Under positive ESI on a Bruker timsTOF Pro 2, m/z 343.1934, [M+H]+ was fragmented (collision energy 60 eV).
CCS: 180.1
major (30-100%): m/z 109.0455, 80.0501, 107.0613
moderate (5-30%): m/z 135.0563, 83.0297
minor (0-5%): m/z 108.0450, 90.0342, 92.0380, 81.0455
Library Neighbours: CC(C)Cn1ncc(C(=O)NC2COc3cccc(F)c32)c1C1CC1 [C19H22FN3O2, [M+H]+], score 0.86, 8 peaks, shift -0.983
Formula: C19H23FN4O
Diagnostic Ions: 109.0455 = fluorobenzyl
Groups: amide; tertiary amine; benzene ring; pyrazole; aryl fluoride
Smiles: C1(c2n[nH]cc2C(=O)N2CCCN(Cc3ccc(F)cc3)CC2)CC1
